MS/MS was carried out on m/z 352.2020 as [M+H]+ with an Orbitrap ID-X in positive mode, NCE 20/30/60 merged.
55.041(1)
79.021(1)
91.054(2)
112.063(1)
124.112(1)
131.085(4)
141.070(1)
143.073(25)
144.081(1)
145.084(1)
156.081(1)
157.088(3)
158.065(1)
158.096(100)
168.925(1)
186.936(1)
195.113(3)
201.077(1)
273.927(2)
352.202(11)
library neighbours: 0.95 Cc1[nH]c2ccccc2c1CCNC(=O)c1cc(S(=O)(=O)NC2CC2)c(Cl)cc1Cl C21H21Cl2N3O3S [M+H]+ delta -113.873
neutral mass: 351.1947
formula: C21H25N3O2
fragments: 195.113 C10H15N2O2+, 158.096 C11H12N+, 143.073 C10H9N+
smiles: Cc1cccc2c(CCN3C(=O)C4CC5CCCCC5N4C3=O)c[nH]c12
